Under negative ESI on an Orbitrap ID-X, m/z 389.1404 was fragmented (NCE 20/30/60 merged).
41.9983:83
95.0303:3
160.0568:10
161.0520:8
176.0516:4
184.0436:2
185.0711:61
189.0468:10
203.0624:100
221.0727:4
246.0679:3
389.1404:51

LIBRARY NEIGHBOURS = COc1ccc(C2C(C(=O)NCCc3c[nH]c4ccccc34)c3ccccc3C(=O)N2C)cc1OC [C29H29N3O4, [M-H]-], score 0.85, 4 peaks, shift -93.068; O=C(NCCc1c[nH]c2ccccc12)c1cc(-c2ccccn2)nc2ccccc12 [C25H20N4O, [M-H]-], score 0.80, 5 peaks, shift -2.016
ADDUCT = [M-H]-
FORMULA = C22H19FN4O2
FRAGMENTS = 246.0679 C12H9FN3O2-; 203.0624 C11H8FN2O-; 189.0468 C10H6FN2O-; 185.0711 C11H9N2O-; 161.0520 C9H6FN2-; 41.9983 CNO-
RDBE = 15
SMILES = O=C(Cn1cnc(-c2ccc(F)cc2)cc1=O)NCCc1c[nH]c2ccccc12
